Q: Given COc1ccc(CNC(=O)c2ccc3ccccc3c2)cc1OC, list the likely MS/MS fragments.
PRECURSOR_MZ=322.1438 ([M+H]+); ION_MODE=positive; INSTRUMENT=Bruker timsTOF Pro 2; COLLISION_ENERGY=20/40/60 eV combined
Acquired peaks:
high: 151.076 [C9H11O2+]
mid: 107.049 [C7H7O+]	108.057 [C7H8O+]	127.055 [C10H7+]	155.050 [C11H7O+]
low: 77.039 [C6H5+]	90.046 [C7H6+]	91.055 [C7H7+]	105.034 [C7H5O+]	106.041 [C7H6O+]	135.045 [C8H7O2+]
CCS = 182.2
